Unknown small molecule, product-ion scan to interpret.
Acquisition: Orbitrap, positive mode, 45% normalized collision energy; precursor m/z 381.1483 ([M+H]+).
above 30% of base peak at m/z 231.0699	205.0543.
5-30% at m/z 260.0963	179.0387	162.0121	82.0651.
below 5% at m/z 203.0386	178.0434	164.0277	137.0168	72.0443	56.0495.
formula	C19H20N6OS
smiles	O=C(CN1CCN(c2ccnc(-c3nccs3)n2)CC1)Nc1ccccc1
